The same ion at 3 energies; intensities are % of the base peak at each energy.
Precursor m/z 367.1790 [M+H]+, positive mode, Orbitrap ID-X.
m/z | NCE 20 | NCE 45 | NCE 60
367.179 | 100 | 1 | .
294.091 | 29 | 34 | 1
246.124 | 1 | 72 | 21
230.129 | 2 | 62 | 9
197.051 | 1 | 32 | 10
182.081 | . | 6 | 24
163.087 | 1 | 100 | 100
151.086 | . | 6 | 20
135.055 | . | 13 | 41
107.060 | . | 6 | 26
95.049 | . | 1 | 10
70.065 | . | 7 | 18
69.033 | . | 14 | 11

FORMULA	C17H26N4O3S
SMILES	CCn1c(C)c(-c2nc(C3CC3)no2)c(S(=O)(=O)NCC(C)C)c1C
NAME	4-(3-CYCLOPROPYL-1,2,4-OXADIAZOL-5-YL)-1-ETHYL-2,5-DIMETHYL-N-(2-METHYLPROPYL)-1H-PYRROLE-3-SULFONAMIDE
